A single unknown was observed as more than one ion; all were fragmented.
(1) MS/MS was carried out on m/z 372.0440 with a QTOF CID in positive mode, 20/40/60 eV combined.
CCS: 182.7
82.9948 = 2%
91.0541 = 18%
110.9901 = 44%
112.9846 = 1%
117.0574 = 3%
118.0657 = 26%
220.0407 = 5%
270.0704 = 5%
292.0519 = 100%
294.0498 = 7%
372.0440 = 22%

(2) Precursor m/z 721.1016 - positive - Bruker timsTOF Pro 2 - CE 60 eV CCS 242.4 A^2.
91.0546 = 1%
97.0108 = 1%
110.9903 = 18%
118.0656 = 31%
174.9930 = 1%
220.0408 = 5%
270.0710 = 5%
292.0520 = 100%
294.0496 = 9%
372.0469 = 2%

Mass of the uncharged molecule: 349.0548 from 372.0440 as [M+Na]+, 349.0562 from 721.1016 as [2M+Na]+.
FORMULA	C15H15N3O3S2
FRAGMENTS	from the [M+Na]+ precursor, 292.0519 C14H11N3NaOS+; 270.0704 C14H12N3OS+; 220.0407 C9H11NNaO2S+; 118.0657 C8H8N+; 91.0541 C7H7+
SMILES	CS(=O)(=O)Cc1ccccc1NCc1noc(-c2cccs2)n1
